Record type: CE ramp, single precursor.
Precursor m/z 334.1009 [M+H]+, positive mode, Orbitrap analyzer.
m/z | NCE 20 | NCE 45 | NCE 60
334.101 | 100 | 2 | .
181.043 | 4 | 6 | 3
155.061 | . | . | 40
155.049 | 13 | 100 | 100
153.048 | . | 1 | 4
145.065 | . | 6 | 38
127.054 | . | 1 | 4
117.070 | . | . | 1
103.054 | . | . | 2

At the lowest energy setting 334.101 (C19H16N3OS+) is the base peak; at the highest, 155.049 (C11H7O+) is.
fragments	155.049 C11H7O+
formula	C19H15N3OS
smiles	Cc1cc(C)c2sc(NC(=O)c3ccc4ccccc4c3)nc2n1
